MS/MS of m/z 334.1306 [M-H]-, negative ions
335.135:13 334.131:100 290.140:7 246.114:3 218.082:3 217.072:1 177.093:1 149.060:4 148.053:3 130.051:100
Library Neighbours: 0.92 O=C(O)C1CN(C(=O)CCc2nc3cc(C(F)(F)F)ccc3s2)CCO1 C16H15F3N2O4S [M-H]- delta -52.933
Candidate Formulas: C17H21NO6 (+3.0 ppm), C15H23F2NO3S (+3.6 ppm), C13H23ClFN5S (+9.6 ppm); 46 CHNOPSFCl formulas within 10 ppm
Formula: C17H21NO6
Precursor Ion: C17H20NO6-
Smiles: c1ccc2c(c1OCC)OCC(C(=O)N1CCOC(C(=O)O)C1)C2
Instrument: Bruker timsTOF Pro 2
Collision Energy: 20/40/60 eV combined
Ccs: 182.7
